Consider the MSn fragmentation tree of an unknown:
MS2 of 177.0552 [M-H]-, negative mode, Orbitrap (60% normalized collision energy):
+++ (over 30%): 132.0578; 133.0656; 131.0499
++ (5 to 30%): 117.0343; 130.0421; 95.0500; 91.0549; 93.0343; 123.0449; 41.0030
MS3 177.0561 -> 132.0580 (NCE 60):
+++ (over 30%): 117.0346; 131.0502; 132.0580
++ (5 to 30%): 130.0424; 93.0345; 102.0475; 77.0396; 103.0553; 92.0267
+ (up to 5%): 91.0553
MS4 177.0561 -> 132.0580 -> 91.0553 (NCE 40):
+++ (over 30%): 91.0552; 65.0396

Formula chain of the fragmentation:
C10H9O3- -(CHO2)-> C9H8O- -(C2HO)-> C7H7-
Q: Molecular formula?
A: C10H10O3
Q: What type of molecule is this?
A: Benzofurans / Benzofuranones
Q: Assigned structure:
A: CCC1OC(=O)c2cc(O)ccc21
Q: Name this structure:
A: 3-ethyl-6-hydroxyphthalide
